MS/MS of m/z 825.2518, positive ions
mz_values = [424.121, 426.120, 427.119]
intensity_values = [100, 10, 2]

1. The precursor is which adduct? [2M+Na]+
2. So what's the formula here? C22H19N5OS
3. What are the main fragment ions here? 424.121 C22H19N5NaOS+
4. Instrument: Bruker timsTOF Pro 2
5. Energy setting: 20/40/60 eV combined
6. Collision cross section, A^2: 283.4
